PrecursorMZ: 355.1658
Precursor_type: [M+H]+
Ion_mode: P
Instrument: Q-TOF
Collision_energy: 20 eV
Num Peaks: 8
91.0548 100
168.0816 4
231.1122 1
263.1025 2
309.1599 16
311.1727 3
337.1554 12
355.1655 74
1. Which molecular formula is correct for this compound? C20H22N2O4
2. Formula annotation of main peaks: 337.1554 C20H21N2O3+, 309.1599 C19H21N2O2+, 91.0548 C7H7+
3. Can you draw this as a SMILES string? O=C(O)c1cc(C(=O)N(Cc2ccccc2)CC2CCOCC2)ccn1
